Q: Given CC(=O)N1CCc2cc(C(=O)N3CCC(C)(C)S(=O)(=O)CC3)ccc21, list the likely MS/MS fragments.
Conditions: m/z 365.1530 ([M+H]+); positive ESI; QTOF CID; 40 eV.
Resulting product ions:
30-100%: 185.1081 [C12H13N2+],186.1154 [C12H14N2+],187.1225 [C12H15N2+],188.1071 [C12H14NO+],204.0694 [C8H14NO3S+]
5-30%: 160.0440 [C6H10NO2S+],160.1136 [C11H14N+],162.0920 [C10H12NO+],171.0915 [C11H11N2+],204.1238,205.1328,347.1435 [C18H23N2O3S+]
